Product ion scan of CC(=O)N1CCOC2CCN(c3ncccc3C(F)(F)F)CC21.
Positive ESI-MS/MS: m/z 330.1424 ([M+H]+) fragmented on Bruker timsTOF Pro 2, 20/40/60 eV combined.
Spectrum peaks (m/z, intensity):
Large: 330.144 [C15H19F3N3O2+] | Medium: 310.137 [C15H18F2N3O2+] 245.090 [C11H12F3N2O+] 227.080 [C11H10F3N2+] 207.074 187.063 175.049 157.060 128.031 126.092 [C7H12NO+] 100.076 [C5H10NO+] | Small: 288.133 [C13H17F3N3O+]
Ion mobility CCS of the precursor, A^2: 162.2
